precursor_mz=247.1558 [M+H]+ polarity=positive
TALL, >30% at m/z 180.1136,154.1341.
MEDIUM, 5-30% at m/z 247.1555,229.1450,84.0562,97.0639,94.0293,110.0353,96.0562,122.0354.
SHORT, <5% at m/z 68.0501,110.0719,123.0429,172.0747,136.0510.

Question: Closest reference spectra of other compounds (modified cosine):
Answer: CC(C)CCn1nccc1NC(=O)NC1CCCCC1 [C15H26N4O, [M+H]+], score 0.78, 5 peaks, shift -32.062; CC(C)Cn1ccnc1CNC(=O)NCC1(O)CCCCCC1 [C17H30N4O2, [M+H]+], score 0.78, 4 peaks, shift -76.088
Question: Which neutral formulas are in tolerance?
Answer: C13H18N4O (+1.9 ppm), C10H19FN4O2 (-2.8 ppm), C13H26S2 (+3.8 ppm); 7 CHNOPSFCl formulas within 10 ppm
Question: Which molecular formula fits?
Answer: C13H18N4O
Question: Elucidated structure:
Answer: CC(C)CCc1cc(NC(=O)c2ccc[nH]2)[nH]n1
Question: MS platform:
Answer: Bruker timsTOF Pro 2
Question: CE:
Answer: 20/40/60 eV combined
Question: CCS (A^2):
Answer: 164.4
